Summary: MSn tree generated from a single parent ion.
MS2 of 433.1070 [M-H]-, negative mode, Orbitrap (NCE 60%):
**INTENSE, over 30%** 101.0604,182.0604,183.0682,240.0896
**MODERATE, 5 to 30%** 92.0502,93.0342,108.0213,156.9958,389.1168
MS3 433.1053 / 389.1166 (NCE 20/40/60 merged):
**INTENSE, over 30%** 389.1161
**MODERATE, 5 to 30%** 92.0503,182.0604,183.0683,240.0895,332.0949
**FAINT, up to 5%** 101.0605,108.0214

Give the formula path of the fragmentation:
C20H21N2O7S-, minus CO2 gives C19H21N2O5S-
FORMULA	C20H22N2O7S
CLASS	Benzoic acids and derivatives
SMILES	CC(C)(C)C(=O)Oc1ccc(S(=O)(=O)Nc2ccccc2C(=O)NCC(=O)O)cc1
NAME	Sivelestat
